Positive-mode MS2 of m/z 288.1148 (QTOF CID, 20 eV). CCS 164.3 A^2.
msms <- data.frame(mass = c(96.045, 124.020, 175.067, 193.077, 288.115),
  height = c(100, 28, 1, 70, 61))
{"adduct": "[M+H]+", "neutral_mass": "287.1070", "candidate_formulas": "C7H16ClF2N7O (+0.8 ppm), C15H14FN3O2 (+1.8 ppm), C14H19ClFNO2 (-4.6 ppm), C7H19ClFN7S (-7.0 ppm), C10H23ClNO4P (+7.7 ppm); 30 CHNOPSFCl formulas within 10 ppm", "formula": "C15H14FN3O2", "precursor_ion": "C15H15FN3O2+", "fragments": "193.077 C10H10FN2O+, 124.020 C6H3FNO+, 96.045 C5H6NO+", "smiles": "O=C(c1ccc(F)cn1)N1CCC(Oc2cccnc2)C1"}
